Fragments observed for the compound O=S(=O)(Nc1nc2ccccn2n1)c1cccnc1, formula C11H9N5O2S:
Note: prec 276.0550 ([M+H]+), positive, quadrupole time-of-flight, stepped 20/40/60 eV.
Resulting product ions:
276.056 (0.78) 212.094 (0.17) 210.077 (0.07) 134.060 (1.00) 105.046 (0.10) 94.053 (0.11) 79.042 (0.10) 78.034 (0.06)
